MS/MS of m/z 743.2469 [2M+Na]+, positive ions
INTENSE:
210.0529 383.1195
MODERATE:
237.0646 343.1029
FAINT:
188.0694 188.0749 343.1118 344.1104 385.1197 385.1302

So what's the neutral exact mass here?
360.1285
Which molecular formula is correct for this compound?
C19H18F2N2O3
Tentative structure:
O=C(NCc1ccccc1OC(F)F)c1ccccc1N1CCCC1=O
Which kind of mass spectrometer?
Bruker timsTOF Pro 2
Collision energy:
60 eV
CCS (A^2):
259.5
